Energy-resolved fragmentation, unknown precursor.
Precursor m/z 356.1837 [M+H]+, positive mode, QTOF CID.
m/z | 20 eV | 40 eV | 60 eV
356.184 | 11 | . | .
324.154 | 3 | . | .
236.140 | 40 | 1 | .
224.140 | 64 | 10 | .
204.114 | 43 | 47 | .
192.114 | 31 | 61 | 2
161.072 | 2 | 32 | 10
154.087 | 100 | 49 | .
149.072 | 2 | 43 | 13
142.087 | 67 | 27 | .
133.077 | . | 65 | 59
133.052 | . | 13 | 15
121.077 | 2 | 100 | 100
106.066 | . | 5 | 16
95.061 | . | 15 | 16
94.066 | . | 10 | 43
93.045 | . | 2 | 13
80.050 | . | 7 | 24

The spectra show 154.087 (C8H12NO2+) as the strongest signal at low energy, with 121.077 (C7H9N2+) taking its place at high energy.
Formula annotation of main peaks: 236.140 C12H18N3O2+, 224.140 C11H18N3O2+, 204.114 C11H14N3O+, 192.114 C10H14N3O+, 161.072 C9H9N2O+, 154.087 C8H12NO2+, 149.072 C8H9N2O+, 142.087 C7H12NO2+. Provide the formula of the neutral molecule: C17H21N7O2. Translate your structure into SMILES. COCCN1C(=O)CC(CNc2nccnc2C#N)C1c1cnn(C)c1.
